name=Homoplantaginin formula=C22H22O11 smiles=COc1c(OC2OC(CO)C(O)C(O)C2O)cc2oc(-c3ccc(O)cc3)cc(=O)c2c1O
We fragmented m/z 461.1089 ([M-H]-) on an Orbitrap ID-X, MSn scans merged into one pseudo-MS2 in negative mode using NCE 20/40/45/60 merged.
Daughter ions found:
[65.0031, 17] = C4HO- | [117.0345, 40] | [135.0087, 10] | [163.0036, 20] | [164.9828, 9] | [183.0449, 9] | [255.0292, 17] = C14H7O5- | [283.0236, 100] = C15H7O6- | [284.0316, 15] = C15H8O6- | [285.0394, 10] = C15H9O6- | [297.0392, 26] = C16H9O6- | [461.1065, 87] = C22H21O11-
